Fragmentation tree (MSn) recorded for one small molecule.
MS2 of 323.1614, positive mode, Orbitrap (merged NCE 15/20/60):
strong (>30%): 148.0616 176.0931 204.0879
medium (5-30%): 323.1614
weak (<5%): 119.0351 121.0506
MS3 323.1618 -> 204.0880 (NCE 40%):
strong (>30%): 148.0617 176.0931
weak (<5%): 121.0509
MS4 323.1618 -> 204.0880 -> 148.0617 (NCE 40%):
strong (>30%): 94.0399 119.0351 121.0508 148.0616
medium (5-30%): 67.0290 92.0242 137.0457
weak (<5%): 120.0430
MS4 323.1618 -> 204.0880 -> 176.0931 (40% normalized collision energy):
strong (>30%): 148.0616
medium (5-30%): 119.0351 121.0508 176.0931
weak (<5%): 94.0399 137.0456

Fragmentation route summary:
C17H19N6O+ -(C8H9N)-> C9H10N5O+ -(C3H4O)-> C6H6N5+
C17H19N6O+ -(C8H9N)-> C9H10N5O+ -(CO)-> C8H10N5+
{"adduct": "[M+H]+", "formula": "C17H18N6O", "name": "1-(2,3-dihydro-1H-indol-1-yl)-2-[(9-ethyl-9H-purin-6-yl)amino]ethan-1-one", "smiles": "N1(C(=O)CNc2ncnc3c2ncn3CC)CCc2ccccc21"}
